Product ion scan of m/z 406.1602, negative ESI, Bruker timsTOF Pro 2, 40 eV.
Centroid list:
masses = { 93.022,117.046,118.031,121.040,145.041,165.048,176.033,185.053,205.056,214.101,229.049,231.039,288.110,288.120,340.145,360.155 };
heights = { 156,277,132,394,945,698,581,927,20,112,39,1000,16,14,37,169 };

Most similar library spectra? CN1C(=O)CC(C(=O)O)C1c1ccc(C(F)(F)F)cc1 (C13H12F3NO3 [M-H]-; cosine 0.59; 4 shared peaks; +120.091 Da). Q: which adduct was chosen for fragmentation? [M+HCOO]-. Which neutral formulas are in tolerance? C11H28N3O8P (+1.6 ppm), C16H22F3N3O3 (+1.9 ppm), C19H21F2N3O2 (+5.0 ppm), C15H30ClF2NO2S (-9.4 ppm); 68 CHNOPSFCl formulas within 10 ppm. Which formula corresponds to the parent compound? C16H22F3N3O3. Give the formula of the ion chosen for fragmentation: C17H23F3N3O5-. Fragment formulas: 231.039 C9H6F3N2O2-, 185.053 C8H7F2N2O-, 176.033 C7H5F3NO-, 145.041 C8H5N2O-, 121.040 C6H5N2O-. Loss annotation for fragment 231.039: C8H17NO3. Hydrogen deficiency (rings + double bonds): 6. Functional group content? methoxy, urea, pyridine, trifluoromethyl. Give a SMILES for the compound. COC1CCCCC1NC(=O)NCc1ccnc(OCC(F)(F)F)c1.
